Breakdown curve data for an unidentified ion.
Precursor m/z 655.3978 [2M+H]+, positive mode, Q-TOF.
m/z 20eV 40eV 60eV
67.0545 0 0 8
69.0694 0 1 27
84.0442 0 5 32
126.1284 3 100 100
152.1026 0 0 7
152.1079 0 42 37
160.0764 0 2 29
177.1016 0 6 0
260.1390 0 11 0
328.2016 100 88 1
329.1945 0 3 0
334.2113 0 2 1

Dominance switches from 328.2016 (C19H26N3O2+) to 126.1284 (C8H16N+) across the collision energy range.
Q: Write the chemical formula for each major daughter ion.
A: 328.2016 C19H26N3O2+; 260.1390 C14H18N3O2+; 152.1079 C9H14NO+; 126.1284 C8H16N+; 84.0442 C4H6NO+; 69.0694 C5H9+
Q: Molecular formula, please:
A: C19H25N3O2
Q: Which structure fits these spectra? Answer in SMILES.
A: O=C1CC(CNC(=O)N(C2CCCC2)C2CC2)c2ccccc2N1
